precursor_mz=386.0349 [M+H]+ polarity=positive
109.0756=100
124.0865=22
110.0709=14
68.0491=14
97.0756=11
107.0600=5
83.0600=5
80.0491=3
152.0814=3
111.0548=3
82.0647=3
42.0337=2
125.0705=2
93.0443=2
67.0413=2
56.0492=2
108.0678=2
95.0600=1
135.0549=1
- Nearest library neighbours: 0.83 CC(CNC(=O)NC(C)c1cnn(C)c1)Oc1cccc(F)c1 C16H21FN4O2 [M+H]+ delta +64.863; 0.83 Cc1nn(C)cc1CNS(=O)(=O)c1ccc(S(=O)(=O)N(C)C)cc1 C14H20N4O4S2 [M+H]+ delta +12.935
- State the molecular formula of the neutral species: C14H16IN3O2
- Main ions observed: 124.0865 C6H10N3+, 110.0709 C5H8N3+, 109.0756 C6H9N2+, 107.0600 C6H7N2+, 97.0756 C5H9N2+, 83.0600 C4H7N2+
- What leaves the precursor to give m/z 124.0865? C8H7IO2
- What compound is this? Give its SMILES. Cc1nn(C)cc1CNC(=O)COc1ccc(I)cc1
- Instrument: Orbitrap ID-X
- Energy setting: NCE 60%
